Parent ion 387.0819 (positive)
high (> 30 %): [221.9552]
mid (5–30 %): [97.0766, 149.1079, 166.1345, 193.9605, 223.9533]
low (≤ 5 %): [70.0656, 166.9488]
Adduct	[M+H]+
Formula	C18H19BrN4O
Smiles	Cc1nn(C)cc1C1CCCN1C(=O)c1cc2c(Br)cccc2[nH]1
Name	4-bromo-2-[2-(1,3-dimethyl-1H-pyrazol-4-yl)pyrrolidine-1-carbonyl]-1H-indole
Instrument	Bruker timsTOF Pro 2
Collision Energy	40 eV
Ccs	192.4
